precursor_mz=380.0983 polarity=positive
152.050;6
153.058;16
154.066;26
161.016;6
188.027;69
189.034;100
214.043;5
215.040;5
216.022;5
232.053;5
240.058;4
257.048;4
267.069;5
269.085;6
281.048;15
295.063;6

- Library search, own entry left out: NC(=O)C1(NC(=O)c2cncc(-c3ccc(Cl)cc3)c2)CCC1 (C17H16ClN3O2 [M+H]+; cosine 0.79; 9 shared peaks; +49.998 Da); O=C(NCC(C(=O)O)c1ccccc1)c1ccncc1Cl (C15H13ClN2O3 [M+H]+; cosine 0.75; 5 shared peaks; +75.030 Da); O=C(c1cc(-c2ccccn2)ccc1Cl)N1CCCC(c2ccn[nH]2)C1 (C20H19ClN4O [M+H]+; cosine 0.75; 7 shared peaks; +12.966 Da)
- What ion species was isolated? [M+H]+
- Give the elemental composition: C18H16ClF2N3O2
- In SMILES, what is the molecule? NC(=O)C1(NC(=O)c2cncc(-c3ccc(Cl)cc3)c2)CC(C(F)F)C1
- MS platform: Bruker timsTOF Pro 2
- Energy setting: 60 eV
- CCS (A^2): 196.1
